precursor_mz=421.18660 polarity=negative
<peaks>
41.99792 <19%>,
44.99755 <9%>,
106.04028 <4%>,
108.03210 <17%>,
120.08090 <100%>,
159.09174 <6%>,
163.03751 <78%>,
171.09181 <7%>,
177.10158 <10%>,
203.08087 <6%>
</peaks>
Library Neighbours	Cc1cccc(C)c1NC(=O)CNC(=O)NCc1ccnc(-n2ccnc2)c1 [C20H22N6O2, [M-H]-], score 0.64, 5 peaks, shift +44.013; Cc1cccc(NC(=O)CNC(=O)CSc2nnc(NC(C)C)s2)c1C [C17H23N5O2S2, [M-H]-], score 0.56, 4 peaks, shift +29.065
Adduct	[M+HCOO]-
Neutral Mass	376.1899
Candidate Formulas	C18H20N10 (+3.1 ppm), C22H29FO2S (+3.1 ppm), C11H30Cl2N8O2 (+4.0 ppm), C22H24N4O2 (-4.1 ppm), C12H27F3N6O2S (+4.2 ppm); 35 CHNOPSFCl formulas within 5 ppm
Formula	C22H24N4O2
Fragments	163.03751 C7H5N3O2-, 120.08090 C8H10N-, 41.99792 CNO-
Diagnostic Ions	41.99792 = cyanate
Smiles	Cc1cccc(C)c1NC(=O)CNC(=O)c1cnn(Cc2ccccc2)c1C
Instrument	Orbitrap ID-X
Collision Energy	NCE 60%
